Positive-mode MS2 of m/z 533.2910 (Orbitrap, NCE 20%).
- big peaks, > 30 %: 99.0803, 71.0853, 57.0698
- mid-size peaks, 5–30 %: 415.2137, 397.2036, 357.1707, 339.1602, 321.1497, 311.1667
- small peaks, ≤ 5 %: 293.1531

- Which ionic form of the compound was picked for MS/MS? [M+H]+
- Formula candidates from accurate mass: C30H41FO7 (+0.2 ppm), C23H47ClFN2O6P (-1.3 ppm), C23H47ClF2N4OS2 (-2.0 ppm), C17H45N10O3PS2 (-3.4 ppm), C19H40F3N8O4P (-4.7 ppm); 123 CHNOPSFCl formulas within 5 ppm
- What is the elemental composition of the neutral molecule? C30H41FO7
- What's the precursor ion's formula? C30H42FO7+
- Major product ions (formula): 99.0803 C6H11O+, 71.0853 C5H11+, 57.0698 C4H9+
- Output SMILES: CC(C)(C)CC(=O)OCC(=O)C12OC(C)(C)OC1CC1C3CCC4=CC(=O)C=CC4(C)C3(F)C(O)CC12C
- Common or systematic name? Triamcinolone hexacetonide
